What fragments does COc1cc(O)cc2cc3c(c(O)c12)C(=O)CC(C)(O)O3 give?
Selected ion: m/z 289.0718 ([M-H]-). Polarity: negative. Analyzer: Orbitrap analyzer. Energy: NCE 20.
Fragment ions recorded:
m/z, height, label
190.0270, 3.5, C10H6O4-
205.0500, 100.0, C11H9O4-
274.0471, 5.7, C14H10O6-
289.0705, 35.7, C15H13O6-
